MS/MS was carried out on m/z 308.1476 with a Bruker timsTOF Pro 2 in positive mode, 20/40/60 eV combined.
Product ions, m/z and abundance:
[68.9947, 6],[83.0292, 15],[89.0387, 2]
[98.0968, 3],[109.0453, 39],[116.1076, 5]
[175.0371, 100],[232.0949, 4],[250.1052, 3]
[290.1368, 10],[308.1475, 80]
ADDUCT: [M+H]+
FORMULA: C14H20F3NO3
SMILES: CC(O)CN(Cc1cccc(OC(F)(F)F)c1)C(C)CO
